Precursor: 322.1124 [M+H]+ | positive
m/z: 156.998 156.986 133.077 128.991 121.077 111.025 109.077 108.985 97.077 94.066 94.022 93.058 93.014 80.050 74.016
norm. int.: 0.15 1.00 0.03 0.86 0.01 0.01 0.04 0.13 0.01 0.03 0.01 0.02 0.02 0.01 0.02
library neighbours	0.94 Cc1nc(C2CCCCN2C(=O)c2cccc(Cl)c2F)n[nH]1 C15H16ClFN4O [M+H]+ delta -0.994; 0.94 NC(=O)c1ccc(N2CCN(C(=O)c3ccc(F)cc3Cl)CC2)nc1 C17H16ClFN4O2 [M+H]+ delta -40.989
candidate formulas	C18H21Cl2N (+0.1 ppm), C17H15N5S (+1.0 ppm), C10H21F2NO6S (-2.0 ppm), C16H17ClFN3O (+2.2 ppm), C13H17F2NO6 (+8.5 ppm); 52 CHNOPSFCl formulas within 10 ppm
formula	C16H17ClFN3O
smiles	Cc1n[nH]c(C)c1C1CCCN1C(=O)c1ccc(F)cc1Cl
instrument	Bruker timsTOF Pro 2
collision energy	60 eV
ccs	172.4
